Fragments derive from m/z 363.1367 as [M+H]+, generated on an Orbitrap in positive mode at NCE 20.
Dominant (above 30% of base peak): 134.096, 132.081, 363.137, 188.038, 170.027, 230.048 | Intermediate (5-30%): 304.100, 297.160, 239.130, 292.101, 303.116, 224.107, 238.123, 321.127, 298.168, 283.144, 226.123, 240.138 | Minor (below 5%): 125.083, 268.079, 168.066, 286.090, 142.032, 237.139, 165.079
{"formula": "C18H22N2O4S", "smiles": "O=S1(=O)CCC(C(=O)N2CCc3ccccc3C2)C12CN(C(C)=O)C2"}
